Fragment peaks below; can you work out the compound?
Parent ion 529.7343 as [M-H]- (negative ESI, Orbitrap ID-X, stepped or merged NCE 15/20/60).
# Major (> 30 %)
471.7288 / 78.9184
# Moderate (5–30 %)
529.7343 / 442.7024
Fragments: 471.7288 C9H6Br4N3-, 442.7024 C8H3Br4N2-, 78.9184 Br-
Formula: C11H9Br4N3O2
Class: Amino acids, peptides, and analogues
Smiles: CN(C)c1nc2c(Br)c(Br)c(Br)c(Br)c2n1CC(=O)O
Name: TMCB
